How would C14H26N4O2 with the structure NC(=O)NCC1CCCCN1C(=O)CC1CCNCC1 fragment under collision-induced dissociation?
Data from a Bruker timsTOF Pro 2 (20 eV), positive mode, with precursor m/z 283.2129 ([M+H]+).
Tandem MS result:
**s (> 30 %)** 158.130, 283.214, 266.187
**m (5–30 %)** 240.208, 126.092, 115.124, 222.197, 223.181
Collision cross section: 163.6
